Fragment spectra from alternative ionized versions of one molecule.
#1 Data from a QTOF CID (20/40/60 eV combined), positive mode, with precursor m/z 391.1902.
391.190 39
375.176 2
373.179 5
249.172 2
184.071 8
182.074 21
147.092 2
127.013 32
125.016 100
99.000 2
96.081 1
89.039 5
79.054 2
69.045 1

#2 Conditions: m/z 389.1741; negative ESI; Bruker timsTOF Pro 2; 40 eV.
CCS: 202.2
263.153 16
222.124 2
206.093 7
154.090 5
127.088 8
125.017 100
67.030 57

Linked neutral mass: 390.1829 from 391.1902 as [M+H]+; 390.1814 from 389.1741 as [M-H]-
{"formula": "C20H27ClN4O2", "fragments": "from the [M-H]- precursor, 206.093 C10H12N3O2-, 127.088 C6H11N2O-, 125.017 C7H6Cl-, 67.030 C3H3N2-", "smiles": "CCN(CC(=O)NC1CC(Cn2cccn2)CC1O)Cc1ccc(Cl)cc1"}
